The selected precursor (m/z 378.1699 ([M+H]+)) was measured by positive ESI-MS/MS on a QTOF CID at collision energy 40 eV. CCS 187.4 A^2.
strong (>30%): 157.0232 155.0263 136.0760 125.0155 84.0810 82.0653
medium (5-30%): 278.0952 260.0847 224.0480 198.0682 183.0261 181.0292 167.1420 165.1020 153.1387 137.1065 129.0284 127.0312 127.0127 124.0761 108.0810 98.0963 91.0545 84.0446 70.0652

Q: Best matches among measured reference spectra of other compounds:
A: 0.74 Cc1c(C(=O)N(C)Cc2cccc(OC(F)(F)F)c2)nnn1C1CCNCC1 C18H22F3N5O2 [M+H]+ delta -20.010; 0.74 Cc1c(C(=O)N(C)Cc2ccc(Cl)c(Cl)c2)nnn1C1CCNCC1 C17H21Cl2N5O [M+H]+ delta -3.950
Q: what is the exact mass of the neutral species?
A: 377.1619
Q: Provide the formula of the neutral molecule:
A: C18H24ClN5O2
Q: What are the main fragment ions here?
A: 155.0263 C8H8ClO+; 136.0760 C8H10NO+; 127.0312 C7H8Cl+; 125.0155 C7H6Cl+; 91.0545 C7H7+; 84.0810 C5H10N+; 82.0653 C5H8N+; 70.0652 C4H8N+
Q: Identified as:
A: N-[(5-chloro-2-methoxyphenyl)methyl]-N,5-dimethyl-1-(piperidin-4-yl)-1H-1,2,3-triazole-4-carboxamide
Q: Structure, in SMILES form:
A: COc1ccc(Cl)cc1CN(C)C(=O)c1nnn(C2CCNCC2)c1C
